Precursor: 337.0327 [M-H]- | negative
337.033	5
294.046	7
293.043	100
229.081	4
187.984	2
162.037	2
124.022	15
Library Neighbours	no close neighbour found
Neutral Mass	338.0395
Formula	C14H14N2O4S2
Smiles	O=C(O)Cc1cccc(NS(=O)(=O)c2cnc(C3CC3)s2)c1
Instrument	Bruker timsTOF Pro 2
Collision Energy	20/40/60 eV combined
Ccs	176.1
